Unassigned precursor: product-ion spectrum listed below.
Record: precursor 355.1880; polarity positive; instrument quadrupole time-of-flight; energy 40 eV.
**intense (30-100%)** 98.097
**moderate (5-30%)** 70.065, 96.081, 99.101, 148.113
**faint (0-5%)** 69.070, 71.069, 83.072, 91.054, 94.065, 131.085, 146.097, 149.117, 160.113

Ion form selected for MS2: [M+H]+. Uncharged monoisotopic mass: 354.1804. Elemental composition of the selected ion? C18H23N6O2+. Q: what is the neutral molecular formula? C18H22N6O2. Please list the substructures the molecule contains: tertiary amine; piperidine; furan. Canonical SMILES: CN1CCC(n2nnc3c2CC(c2nc(-c4ccco4)no2)CC3)CC1.
